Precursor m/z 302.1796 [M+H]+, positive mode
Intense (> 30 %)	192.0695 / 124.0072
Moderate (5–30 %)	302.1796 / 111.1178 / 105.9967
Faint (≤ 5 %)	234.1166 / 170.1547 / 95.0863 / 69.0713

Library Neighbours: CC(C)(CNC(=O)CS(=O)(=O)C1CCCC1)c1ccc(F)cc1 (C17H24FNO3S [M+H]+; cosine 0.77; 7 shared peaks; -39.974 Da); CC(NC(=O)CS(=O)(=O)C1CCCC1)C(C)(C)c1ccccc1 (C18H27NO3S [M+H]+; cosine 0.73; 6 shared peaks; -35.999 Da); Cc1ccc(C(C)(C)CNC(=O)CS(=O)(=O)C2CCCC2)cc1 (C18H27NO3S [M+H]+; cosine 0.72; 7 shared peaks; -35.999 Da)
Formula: C15H27NO3S
Precursor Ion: C15H28NO3S+
Fragments: 192.0695 C7H14NO3S+, 170.1547 C10H20NO+, 124.0072 C2H6NO3S+, 111.1178 C8H15+, 105.9967 C2H4NO2S+, 69.0713 C5H9+
Smiles: CC1CCC(NC(=O)CS(=O)(=O)C2CCCC2)C(C)C1
Instrument: Bruker timsTOF Pro 2
Collision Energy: stepped 20/40/60 eV
Ccs: 174.8
